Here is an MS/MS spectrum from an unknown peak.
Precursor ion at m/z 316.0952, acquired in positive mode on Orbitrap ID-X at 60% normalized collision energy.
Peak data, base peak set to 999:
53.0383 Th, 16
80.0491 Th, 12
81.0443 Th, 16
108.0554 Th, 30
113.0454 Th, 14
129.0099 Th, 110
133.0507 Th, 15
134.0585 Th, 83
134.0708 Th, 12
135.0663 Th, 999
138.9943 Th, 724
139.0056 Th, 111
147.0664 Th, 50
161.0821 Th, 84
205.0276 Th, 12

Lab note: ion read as [M+H]+, so M = 316.0952 - 1.0073 = 315.0879 Da.
Mass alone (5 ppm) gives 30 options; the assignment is C15H14ClN5O, error -2.4 ppm, RDBE 11.
How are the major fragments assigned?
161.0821 C8H9N4+, loss of C7H6ClNO
147.0664 C7H7N4+, loss of C8H8ClNO
138.9943 C7H4ClO+, loss of C8H11N5
135.0663 C6H7N4+, loss of C9H8ClNO
134.0585 C6H6N4+, loss of C9H9ClNO
Annotation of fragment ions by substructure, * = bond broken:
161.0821 *CCCc1cnc2ncnn2c1
147.0664 *CCc1cnc2ncnn2c1
138.9943 *C(=O)c1cccc(Cl)c1
135.0663 *Cc1cnc2ncnn2c1
Conclusion: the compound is O=C(NCCCc1cnc2ncnn2c1)c1cccc(Cl)c1, formula C15H14ClN5O.
